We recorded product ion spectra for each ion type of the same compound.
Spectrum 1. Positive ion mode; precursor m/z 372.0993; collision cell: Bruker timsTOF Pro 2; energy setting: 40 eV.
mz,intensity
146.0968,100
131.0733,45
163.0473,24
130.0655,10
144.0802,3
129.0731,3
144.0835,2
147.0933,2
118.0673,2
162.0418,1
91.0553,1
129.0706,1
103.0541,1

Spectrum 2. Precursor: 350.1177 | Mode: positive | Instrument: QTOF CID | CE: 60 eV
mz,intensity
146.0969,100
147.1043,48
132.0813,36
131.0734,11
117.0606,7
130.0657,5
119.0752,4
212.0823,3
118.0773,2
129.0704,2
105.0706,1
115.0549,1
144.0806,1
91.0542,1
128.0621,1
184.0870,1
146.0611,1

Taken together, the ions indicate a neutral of 349.1101 from 372.0993 as [M+Na]+; 349.1104 from 350.1177 as [M+H]+.
Formula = C16H19N3O4S
Fragments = from the [M+H]+ precursor, 147.1043 C10H13N+; 146.0969 C10H12N+; 132.0813 C9H10N+; 131.0734 C9H9N+; 130.0657 C9H8N+
Smiles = CCOC(=O)c1cn[nH]c1S(=O)(=O)N1CCCc2cc(C)ccc21
